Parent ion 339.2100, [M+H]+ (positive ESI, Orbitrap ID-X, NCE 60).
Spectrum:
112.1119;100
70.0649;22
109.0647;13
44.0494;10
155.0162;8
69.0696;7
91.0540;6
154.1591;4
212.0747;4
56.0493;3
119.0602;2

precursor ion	C18H31N2O2S+
formula	C18H30N2O2S
rdbe	5
smiles	Cc1cccc(S(=O)(=O)N(C)C(C)CCN2CCC(C)CC2)c1
